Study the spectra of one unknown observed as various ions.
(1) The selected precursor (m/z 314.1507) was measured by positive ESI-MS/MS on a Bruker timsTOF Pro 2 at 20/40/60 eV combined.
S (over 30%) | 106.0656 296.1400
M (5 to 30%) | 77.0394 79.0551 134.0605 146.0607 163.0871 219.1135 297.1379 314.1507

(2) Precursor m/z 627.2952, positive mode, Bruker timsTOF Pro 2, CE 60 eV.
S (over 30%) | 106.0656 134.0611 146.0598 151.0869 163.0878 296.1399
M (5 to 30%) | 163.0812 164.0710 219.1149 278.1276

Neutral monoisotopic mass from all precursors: 313.1434 from 314.1507 as [M+H]+; 313.1440 from 627.2952 as [2M+H]+.
formula: C17H19N3O3
fragments: from the [M+H]+ precursor, 296.1400 C17H18N3O2+; 163.0871 C9H11N2O+; 134.0605 C8H8NO+; 106.0656 C7H8N+; 77.0394 C6H5+
smiles: Cc1cnc(C(=O)NC2CCOC2c2ccc(=O)[nH]c2)cc1C
